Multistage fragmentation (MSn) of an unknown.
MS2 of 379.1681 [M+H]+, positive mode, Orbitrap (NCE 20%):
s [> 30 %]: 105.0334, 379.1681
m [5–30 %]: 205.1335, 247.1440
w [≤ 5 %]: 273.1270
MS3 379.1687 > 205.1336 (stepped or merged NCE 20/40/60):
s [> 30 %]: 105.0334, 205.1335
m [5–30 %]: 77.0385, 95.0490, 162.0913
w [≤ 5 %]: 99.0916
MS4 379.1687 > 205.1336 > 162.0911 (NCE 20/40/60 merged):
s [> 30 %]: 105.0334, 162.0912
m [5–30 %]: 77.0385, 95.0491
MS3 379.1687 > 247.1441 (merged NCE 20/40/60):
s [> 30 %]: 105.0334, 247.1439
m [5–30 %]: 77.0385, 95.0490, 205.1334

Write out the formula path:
C19H27N2O4S+ -(C7H10O3S)-> C12H17N2O+ -(C2H5N)-> C10H12NO+
C19H27N2O4S+ -(C5H8O2S)-> C14H19N2O2+
{"formula": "C19H26N2O4S", "smiles": "O=C(CS(=O)(=O)C1CCCC1)N1CCCN(C(=O)c2ccccc2)CC1"}
